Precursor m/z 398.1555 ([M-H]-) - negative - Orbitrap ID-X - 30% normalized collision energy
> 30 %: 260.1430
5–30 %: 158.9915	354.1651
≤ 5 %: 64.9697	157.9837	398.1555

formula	C18H26FN3O4S
precursor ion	C18H25FN3O4S-
fragments	354.1651 C17H25FN3O2S-, 260.1430 C11H22N3O2S-, 64.9697 HO2S-
rdbe	7
smiles	CN1CCCCC1CN1CCN(S(=O)(=O)c2cc(F)cc(C(=O)O)c2)CC1
